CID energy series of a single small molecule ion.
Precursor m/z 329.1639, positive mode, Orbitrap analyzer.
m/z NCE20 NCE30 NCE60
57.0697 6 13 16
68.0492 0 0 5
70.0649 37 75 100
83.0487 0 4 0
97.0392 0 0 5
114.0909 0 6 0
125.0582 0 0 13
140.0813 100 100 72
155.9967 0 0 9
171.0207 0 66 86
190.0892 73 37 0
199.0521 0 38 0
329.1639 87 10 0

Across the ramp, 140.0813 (C6H10N3O+) is the base peak at the low end and 70.0649 (C4H8N+) at the high end.
ADDUCT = [M+H]+
FORMULA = C14H24N4O3S
SMILES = C1C(Oc2ccc(N(C)C)nn2)CCN1S(=O)(=O)CCCC
